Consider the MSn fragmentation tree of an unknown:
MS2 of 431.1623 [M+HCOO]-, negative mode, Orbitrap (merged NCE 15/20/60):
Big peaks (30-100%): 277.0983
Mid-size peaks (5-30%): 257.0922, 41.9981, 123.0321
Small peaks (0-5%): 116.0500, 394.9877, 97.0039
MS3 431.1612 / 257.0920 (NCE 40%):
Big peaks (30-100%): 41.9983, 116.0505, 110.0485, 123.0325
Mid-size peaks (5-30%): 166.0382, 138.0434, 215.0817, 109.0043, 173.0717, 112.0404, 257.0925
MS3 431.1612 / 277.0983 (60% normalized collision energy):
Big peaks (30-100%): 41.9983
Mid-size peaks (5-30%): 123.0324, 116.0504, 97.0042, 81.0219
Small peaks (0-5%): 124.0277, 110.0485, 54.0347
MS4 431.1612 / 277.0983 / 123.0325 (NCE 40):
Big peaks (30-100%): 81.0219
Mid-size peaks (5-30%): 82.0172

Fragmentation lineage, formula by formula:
C22H24FN2O6-, minus C8H11FO3 gives C14H13N2O3-
C22H24FN2O6-, minus C5H11FO4 gives C17H13N2O2-, minus C11H8N gives C6H5NO2-
1. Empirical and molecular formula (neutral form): C21H23FN2O4
2. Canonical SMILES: CC(NC(=O)C(Cc1ccccc1)NC(=O)OCc1ccccc1)C(=O)CF
